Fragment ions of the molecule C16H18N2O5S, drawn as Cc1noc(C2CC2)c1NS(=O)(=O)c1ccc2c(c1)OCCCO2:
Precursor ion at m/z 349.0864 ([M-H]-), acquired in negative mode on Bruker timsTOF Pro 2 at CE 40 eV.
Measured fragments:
+++ > 30 %	149.0615 / 213.0231
++ 5–30 %	108.0218
+ ≤ 5 %	105.0352 / 121.0290
CCS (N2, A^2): 178.7
